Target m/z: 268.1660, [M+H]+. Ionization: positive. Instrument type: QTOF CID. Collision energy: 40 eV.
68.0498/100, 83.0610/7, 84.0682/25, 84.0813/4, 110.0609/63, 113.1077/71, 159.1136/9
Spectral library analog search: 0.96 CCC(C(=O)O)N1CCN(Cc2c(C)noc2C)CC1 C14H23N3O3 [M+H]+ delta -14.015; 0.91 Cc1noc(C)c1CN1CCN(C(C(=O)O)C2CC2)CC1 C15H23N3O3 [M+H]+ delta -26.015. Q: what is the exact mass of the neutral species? 267.1583. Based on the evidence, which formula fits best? C13H21N3O3. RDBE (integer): 5. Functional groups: carboxylic acid, tertiary amine, piperazine. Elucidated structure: Cc1noc(C)c1CN1CCN(C(C)C(=O)O)CC1.
